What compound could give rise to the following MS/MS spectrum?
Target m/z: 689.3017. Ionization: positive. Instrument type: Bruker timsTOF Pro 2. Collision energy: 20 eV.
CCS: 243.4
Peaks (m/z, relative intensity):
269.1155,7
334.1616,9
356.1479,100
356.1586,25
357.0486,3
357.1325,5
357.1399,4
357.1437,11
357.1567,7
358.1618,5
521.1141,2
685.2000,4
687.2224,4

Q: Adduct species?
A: [2M+Na]+
Q: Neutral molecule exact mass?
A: 333.1576
Q: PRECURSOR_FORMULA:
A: C36H46N2NaO10+
Q: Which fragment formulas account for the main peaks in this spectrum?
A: 356.1479 C18H23NNaO5+; 269.1155 C15H18NaO3+
Q: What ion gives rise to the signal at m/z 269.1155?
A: C15H18NaO3+
Q: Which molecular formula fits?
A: C18H23NO5
Q: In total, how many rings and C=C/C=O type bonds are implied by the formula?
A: 8
Q: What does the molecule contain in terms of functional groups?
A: carboxylic acid; amide; benzene ring; morpholine
Q: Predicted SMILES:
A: CC1CN(C(=O)CCc2ccc(C(=O)O)cc2)CC2(CCOC2)O1
Q: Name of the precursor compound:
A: 4-(3-{7-methyl-2,6-dioxa-9-azaspiro[4.5]decan-9-yl}-3-oxopropyl)benzoic acid
